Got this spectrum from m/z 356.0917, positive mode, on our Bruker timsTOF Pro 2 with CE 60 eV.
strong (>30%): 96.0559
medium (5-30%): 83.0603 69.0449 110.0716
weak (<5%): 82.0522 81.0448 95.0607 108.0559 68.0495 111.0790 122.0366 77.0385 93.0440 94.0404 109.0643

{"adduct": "[M+H]+", "formula": "C14H17N3O6S", "smiles": "COc1cc(OC)cc(S(=O)(=O)NC(C(=O)O)c2ccnn2C)c1"}
